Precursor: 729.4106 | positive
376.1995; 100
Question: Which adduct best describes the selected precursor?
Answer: [2M+Na]+
Question: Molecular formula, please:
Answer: C21H27N3O2
Question: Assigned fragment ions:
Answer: 376.1995 C21H27N3NaO2+
Question: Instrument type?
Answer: Bruker timsTOF Pro 2
Question: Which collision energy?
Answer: 40 eV
Question: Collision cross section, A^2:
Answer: 296.9
